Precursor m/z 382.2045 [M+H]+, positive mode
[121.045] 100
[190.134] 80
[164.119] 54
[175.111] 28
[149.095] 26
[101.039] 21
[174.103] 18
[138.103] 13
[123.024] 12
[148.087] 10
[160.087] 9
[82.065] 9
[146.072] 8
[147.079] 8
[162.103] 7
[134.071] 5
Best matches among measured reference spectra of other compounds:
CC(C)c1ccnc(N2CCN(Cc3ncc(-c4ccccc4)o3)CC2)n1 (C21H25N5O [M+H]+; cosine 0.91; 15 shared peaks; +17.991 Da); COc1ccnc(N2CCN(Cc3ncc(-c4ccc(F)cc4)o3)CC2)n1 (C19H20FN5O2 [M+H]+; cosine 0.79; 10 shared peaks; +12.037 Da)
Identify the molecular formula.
C21H24FN5O
Major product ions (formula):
190.134 C11H16N3+; 174.103 C10H12N3+; 164.119 C9H14N3+; 160.087 C9H10N3+; 148.087 C8H10N3+; 146.072 C8H8N3+; 138.103 C7H12N3+; 82.065 C5H8N+
Functional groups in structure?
tertiary amine; benzene ring; piperazine; pyrimidine; aryl fluoride
Predicted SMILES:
CC(C)c1ccnc(N2CCN(Cc3ncc(-c4ccc(F)cc4)o3)CC2)n1
Compound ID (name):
2-(4-{[5-(4-fluorophenyl)-1,3-oxazol-2-yl]methyl}piperazin-1-yl)-4-(propan-2-yl)pyrimidine
Instrument:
Bruker timsTOF Pro 2
Energy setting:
60 eV
Collision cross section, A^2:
204.3
